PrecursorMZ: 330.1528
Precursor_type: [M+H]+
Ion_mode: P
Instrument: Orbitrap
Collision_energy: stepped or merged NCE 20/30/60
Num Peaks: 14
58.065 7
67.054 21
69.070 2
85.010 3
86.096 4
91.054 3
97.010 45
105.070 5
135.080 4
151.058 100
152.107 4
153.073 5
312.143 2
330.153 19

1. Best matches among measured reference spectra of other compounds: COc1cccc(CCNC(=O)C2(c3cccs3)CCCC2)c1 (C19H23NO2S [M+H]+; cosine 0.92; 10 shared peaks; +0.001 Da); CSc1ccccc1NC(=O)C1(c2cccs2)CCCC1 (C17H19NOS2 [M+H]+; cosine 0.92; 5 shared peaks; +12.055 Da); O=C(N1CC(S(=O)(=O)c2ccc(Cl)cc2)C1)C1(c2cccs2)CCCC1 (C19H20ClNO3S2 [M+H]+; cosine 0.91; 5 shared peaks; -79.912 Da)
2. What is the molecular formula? C19H23NO2S
3. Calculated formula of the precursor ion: C19H24NO2S+
4. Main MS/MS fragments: 97.010 C5H5S+, 86.096 C5H12N+, 67.054 C5H7+, 58.065 C3H8N+
5. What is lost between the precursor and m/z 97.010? C14H19NO2
6. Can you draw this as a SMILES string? Cc1ccc(-c2ccc(S(=O)(=O)N3CCCCCC3)cc2)cc1
